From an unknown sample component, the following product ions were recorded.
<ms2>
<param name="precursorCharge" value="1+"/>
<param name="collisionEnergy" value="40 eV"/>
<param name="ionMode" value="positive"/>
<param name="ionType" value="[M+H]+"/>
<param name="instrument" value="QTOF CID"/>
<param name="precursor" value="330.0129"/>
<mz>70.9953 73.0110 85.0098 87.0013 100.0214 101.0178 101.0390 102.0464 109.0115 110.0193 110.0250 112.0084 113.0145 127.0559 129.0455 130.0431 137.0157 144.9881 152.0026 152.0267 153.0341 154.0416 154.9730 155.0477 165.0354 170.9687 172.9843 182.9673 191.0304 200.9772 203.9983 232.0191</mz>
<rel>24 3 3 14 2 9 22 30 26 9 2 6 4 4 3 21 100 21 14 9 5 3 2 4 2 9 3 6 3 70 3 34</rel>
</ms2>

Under [M+H]+, neutral M equals 330.0129 - 1.0073 = 329.0056 Da.
Accurate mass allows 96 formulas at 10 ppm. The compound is C12H12ClN3O2S2 (-1.0 ppm, 8 rings plus double bonds).
Subformula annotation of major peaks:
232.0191 C9H11ClNO2S+, loss of C3H2N2S
200.9772 C8H6ClO2S+, loss of C4H7N3S
137.0157 C8H6Cl+, loss of C4H7N3O2S2
130.0431 C4H8N3S+, loss of C8H5ClO2S
109.0115 C6H5S+, loss of C6H8ClN3O2S
102.0464 C8H6+, loss of C4H7ClN3O2S2
101.0390 C8H5+, loss of C4H8ClN3O2S2
101.0178 C3H5N2S+, loss of C9H8ClNO2S
87.0013 C2H3N2S+, loss of C10H10ClNO2S
Matched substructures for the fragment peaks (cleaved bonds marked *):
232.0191 *N(C)C1CS(=O)(=O)c2ccc(Cl)cc21
200.9772 *C1CS(=O)(=O)c2ccc(Cl)cc21
130.0431 *N(C)Cc1csnn1
101.0178 *Cc1csnn1
With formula C12H12ClN3O2S2, the structure that explains the spectrum is c1c(Cl)ccc2c1C(N(C)Cc1csnn1)CS2(=O)=O.
Without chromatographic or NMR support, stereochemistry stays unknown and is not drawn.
